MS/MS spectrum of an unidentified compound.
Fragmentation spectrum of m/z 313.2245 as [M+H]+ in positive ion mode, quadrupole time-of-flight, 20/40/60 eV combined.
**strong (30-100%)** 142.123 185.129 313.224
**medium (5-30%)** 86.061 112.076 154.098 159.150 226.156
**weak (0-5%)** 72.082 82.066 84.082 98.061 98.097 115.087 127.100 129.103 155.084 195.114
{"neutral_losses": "C4H9NO (morpholine) to 226.156", "diagnostic_ions": "84.082 = tetrahydropyridinium (piperidine type)", "formula": "C15H28N4O3", "groups": "lactam, tertiary amine, urea, morpholine", "smiles": "CC(C)(CN1CCOCC1)NC(=O)NC1CCC(=O)N(C)C1", "name": "1-[2-methyl-1-(morpholin-4-yl)propan-2-yl]-3-(1-methyl-6-oxopiperidin-3-yl)urea"}
